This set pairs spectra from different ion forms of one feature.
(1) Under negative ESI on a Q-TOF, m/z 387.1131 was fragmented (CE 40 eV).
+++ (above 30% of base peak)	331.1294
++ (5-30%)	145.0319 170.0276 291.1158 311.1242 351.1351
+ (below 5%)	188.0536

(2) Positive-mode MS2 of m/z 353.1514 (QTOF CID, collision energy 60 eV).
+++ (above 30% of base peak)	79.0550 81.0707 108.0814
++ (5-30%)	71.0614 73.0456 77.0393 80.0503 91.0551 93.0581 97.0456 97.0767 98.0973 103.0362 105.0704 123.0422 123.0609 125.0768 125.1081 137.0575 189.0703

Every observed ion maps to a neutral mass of 352.1437 from 387.1131 as [M+Cl]-; 352.1441 from 353.1514 as [M+H]+.
- what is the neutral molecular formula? C15H23F3N2O2S
- Fragmentation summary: from the [M+H]+ precursor, 123.0422 C5H6F3+; 103.0362 C5H5F2+; 98.0973 C6H12N+; 81.0707 C6H9+; 73.0456 C4H6F+
- What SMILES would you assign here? N#CC1(CS(=O)(=O)NC2CCCCC2CC(F)(F)F)CCCC1
